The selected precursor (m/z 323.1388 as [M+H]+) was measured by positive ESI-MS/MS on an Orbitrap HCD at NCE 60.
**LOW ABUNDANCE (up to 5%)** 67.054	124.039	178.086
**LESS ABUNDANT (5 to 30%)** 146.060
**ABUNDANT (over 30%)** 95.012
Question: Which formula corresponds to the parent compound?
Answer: C19H18N2O3
Question: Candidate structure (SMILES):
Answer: O=C(c1ccoc1)N1CCC(Oc2cccc3cccnc23)CC1
